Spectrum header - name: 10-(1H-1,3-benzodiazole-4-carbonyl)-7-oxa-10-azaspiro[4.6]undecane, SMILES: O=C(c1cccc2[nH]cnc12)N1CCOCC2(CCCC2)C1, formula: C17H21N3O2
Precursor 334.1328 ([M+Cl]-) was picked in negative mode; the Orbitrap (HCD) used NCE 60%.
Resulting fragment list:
STRONG (above 30% of base peak): [117.045 161.035]
MEDIUM (5-30%): [97.065 116.038 186.066 268.146 298.155]
